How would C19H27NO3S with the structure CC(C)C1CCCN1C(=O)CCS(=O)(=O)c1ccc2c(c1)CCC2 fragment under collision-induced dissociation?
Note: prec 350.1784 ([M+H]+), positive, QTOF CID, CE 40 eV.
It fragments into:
84.045, 3% (C4H6NO+)
97.102, 5% (C7H13+)
114.128, 21% (C7H16N+)
116.063, 4% (C9H8+)
137.043, 3% (C8H9S+)
165.038, 100% (C9H9OS+)
168.139, 29% (C10H18NO+)
Collision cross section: 189.2
